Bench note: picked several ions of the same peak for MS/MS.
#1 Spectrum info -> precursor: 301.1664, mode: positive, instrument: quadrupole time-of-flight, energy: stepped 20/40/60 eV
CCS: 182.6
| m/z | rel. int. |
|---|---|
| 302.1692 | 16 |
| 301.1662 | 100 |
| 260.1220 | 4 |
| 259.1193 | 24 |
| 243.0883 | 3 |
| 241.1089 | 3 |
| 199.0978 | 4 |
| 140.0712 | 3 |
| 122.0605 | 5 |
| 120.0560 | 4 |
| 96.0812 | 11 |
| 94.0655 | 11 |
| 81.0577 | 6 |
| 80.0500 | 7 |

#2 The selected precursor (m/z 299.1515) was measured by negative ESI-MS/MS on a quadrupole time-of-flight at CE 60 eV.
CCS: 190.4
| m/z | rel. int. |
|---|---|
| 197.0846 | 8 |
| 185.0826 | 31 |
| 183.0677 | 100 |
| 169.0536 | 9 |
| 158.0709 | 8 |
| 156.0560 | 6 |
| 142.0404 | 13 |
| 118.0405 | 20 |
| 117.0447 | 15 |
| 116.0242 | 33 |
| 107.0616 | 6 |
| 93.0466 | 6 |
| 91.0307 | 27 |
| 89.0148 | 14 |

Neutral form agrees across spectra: 300.1591 from 301.1664 as [M+H]+; 300.1588 from 299.1515 as [M-H]-.
Elemental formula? C16H20N4O2. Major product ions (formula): from the [M-H]- precursor, 197.0846 C11H9N4-; 169.0536 C9H5N4-; 117.0447 C7H5N2-; 91.0307 C5H3N2-; 89.0148 C5HN2-. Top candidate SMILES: CC(C)c1nc(C=Cc2cnn(C(C)C)c2)ncc1C(=O)O.
